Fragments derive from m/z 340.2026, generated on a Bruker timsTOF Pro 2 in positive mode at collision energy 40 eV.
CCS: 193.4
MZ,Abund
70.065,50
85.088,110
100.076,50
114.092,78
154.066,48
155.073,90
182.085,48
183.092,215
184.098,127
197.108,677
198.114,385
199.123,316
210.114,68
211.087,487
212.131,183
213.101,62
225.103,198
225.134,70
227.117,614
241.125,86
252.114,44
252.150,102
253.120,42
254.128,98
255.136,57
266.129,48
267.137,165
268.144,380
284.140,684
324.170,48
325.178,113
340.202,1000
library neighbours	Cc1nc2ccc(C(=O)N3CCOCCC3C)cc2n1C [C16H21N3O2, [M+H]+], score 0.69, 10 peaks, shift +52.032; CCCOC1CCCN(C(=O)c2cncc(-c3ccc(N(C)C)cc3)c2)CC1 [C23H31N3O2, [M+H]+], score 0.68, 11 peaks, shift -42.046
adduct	[M+H]+
candidate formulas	C15H28F3N3S (-0.8 ppm), C20H25N3O2 (+1.9 ppm), C12H30ClN7S (-5.5 ppm), C16H21N9 (+9.8 ppm); 29 CHNOPSFCl formulas within 10 ppm
formula	C20H25N3O2
fragments	284.140 C16H18N3O2+, 268.144 C16H18N3O+, 227.117 C14H15N2O+, 211.087 C13H11N2O+, 199.123 C13H15N2+, 198.114 C13H14N2+, 197.108 C13H13N2+, 183.092 C12H11N2+
smiles	CN(C)c1ccc(-c2cncc(C(=O)N3CCOCC3(C)C)c2)cc1
